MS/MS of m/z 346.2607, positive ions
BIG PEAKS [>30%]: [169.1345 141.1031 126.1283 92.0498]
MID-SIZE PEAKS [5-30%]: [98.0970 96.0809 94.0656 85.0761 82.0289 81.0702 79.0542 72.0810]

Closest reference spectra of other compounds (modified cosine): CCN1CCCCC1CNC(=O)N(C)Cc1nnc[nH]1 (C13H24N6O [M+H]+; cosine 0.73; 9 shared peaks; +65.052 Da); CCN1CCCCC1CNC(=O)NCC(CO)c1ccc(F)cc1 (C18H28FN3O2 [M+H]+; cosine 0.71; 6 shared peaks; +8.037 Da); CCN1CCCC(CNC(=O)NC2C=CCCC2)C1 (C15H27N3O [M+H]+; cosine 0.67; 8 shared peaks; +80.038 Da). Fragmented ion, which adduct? [M+H]+. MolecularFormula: C19H31N5O. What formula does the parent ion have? C19H32N5O+. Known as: N-[(1-ethylpiperidin-2-yl)methyl]-4-[(pyridin-3-yl)methyl]piperazine-1-carboxamide. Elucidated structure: CCN1CCCCC1CNC(=O)N1CCN(Cc2cccnc2)CC1. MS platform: Bruker timsTOF Pro 2. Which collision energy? 60 eV. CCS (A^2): 191.9.
